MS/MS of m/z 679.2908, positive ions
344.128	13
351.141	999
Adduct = [2M+Na]+
Formula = C15H19F3N4O
Instrument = Bruker timsTOF Pro 2
Collision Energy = 20 eV
Ccs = 260.1
